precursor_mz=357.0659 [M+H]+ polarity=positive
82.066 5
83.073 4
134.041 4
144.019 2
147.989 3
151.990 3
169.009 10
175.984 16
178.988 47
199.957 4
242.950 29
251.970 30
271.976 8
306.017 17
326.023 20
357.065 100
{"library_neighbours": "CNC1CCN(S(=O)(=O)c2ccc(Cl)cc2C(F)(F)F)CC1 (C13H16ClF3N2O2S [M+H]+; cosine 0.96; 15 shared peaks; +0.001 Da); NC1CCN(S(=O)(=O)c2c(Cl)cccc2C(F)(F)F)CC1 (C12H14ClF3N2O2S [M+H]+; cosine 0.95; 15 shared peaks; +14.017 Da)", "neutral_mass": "356.0573", "formula": "C13H16ClF3N2O2S", "rdbe": "5", "groups": "secondary amine; sulfonamide; benzene ring; piperidine; trifluoromethyl; aryl chloride", "smiles": "CNC1CCN(S(=O)(=O)c2c(Cl)cccc2C(F)(F)F)CC1", "instrument": "Bruker timsTOF Pro 2", "collision_energy": "stepped 20/40/60 eV"}
